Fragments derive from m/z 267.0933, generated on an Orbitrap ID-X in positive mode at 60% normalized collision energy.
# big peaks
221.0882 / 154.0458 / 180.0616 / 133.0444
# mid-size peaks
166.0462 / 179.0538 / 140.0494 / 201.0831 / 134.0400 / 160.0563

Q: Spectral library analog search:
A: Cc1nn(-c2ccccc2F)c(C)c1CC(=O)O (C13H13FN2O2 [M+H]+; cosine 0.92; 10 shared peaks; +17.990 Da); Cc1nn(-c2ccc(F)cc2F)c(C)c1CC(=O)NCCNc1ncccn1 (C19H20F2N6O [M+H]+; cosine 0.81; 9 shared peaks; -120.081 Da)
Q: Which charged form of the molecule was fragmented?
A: [M+H]+
Q: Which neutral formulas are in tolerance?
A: C9H19N2O3PS (+2.3 ppm), C13H12F2N2O2 (-2.5 ppm), C6H9F3N8O (+3.3 ppm); 12 CHNOPSFCl formulas within 5 ppm
Q: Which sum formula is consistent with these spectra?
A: C13H12F2N2O2
Q: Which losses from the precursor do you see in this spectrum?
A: CH2O2 (formic acid (or H2O + CO)) to 221.0882
Q: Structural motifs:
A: carboxylic acid, benzene ring, pyrazole, aryl fluoride
Q: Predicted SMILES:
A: Cc1nn(-c2ccc(F)cc2F)c(C)c1CC(=O)O
